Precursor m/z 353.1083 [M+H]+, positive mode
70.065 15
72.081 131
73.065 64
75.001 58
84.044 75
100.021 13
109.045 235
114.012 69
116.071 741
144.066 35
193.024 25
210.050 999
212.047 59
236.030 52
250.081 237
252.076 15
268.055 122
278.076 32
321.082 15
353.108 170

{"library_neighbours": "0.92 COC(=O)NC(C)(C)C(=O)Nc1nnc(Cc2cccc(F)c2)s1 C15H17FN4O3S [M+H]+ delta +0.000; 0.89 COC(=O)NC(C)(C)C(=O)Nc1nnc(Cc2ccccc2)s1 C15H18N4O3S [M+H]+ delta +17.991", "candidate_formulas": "C15H17FN4O3S (+1.4 ppm), C12H22Cl2N6S (+1.9 ppm), C14H19ClF2N2O4 (+2.5 ppm); 108 CHNOPSFCl formulas within 10 ppm", "formula": "C15H17FN4O3S", "fragments": "250.081 C12H13FN3S+; 210.050 C9H9FN3S+; 116.071 C5H10NO2+", "rdbe": "9", "smiles": "c1cc(F)ccc1Cc1nnc(NC(=O)C(C)(C)NC(=O)OC)s1", "instrument": "Bruker timsTOF Pro 2", "collision_energy": "stepped 20/40/60 eV", "ccs": "182.6"}
